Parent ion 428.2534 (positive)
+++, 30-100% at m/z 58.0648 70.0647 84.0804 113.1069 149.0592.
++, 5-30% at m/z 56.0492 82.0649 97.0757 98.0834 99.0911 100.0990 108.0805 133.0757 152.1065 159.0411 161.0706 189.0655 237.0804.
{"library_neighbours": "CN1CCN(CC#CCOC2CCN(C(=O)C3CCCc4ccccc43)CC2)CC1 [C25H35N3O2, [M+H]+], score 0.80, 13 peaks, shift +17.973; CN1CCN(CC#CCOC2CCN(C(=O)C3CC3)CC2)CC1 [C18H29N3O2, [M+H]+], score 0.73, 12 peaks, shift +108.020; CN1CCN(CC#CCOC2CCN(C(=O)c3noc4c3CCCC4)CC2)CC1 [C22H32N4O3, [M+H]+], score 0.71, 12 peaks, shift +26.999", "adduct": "[M+H]+", "candidate_formulas": "C24H33N3O4 (-2.3 ppm), C24H39ClFNS (-3.4 ppm), C21H34FN3O5 (-5.0 ppm); 34 CHNOPSFCl formulas within 5 ppm", "formula": "C24H33N3O4", "precursor_ion": "C24H34N3O4+", "fragments": "149.0592 C9H9O2+, 113.1069 C6H13N2+, 70.0647 C4H8N+", "rdbe": "10", "smiles": "CC1Oc2ccccc2OC1C(=O)N1CCC(OCC#CCN2CCN(C)CC2)CC1", "instrument": "Orbitrap ID-X", "collision_energy": "60% (normalized)"}
